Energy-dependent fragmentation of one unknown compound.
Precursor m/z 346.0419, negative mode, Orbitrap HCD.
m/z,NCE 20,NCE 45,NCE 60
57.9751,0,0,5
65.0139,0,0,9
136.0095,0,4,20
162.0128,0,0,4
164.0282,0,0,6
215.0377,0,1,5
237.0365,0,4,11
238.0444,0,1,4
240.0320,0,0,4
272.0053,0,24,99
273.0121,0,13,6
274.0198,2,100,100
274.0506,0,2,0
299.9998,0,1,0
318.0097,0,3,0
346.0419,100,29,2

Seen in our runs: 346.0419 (C16H13ClN3O2S-) tops the low-energy scan, 274.0198 (C13H9ClN3S-) tops the high-energy scan.
ADDUCT	[M-H]-
FRAGMENTS	274.0198 C13H9ClN3S-, 272.0053 C13H7ClN3S-
FORMULA	C16H14ClN3O2S
SMILES	Cc1c(C(=O)OCC)sc2ncnc(Nc3ccc(Cl)cc3)c12
